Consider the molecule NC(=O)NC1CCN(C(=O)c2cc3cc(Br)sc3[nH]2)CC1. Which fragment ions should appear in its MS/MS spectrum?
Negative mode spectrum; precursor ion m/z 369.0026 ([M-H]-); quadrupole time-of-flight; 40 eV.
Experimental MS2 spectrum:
78.919 8
308.971 9
325.997 100
351.977 3
CCS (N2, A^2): 174.4
